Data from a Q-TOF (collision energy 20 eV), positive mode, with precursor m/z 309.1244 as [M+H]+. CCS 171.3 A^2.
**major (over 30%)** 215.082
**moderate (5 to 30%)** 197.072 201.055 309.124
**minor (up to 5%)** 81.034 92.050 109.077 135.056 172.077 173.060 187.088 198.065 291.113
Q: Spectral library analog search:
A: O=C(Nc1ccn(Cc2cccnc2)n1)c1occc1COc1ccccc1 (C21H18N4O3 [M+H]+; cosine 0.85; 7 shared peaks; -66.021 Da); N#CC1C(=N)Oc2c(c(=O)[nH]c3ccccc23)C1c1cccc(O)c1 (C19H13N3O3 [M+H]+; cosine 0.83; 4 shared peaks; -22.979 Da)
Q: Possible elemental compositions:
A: C18H16N2O3 (+3.3 ppm), C8H14F2N8O3 (+4.6 ppm), C11H13FN8O2 (+8.4 ppm); 44 CHNOPSFCl formulas within 10 ppm
Q: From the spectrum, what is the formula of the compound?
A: C18H16N2O3
Q: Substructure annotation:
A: amide, benzene ring, pyridine, furan
Q: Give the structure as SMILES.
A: O=C(NCc1ccccn1)c1occc1COc1ccccc1
Q: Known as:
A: 3-(phenoxymethyl)-N-[(pyridin-2-yl)methyl]furan-2-carboxamide
